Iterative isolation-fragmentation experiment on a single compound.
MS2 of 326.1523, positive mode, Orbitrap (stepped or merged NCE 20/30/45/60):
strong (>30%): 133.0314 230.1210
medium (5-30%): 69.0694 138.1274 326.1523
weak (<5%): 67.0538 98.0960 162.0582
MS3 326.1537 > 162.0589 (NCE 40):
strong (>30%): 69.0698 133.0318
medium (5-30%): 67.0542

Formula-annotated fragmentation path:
C15H24N3O3S+ -(C9H12N2O)-> C6H12NO2S+
How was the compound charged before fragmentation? [M+H]+
Molecular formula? C15H23N3O3S
Putative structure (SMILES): O=S1(=O)CCC(CN2CCC(COc3ncccn3)CC2)C1
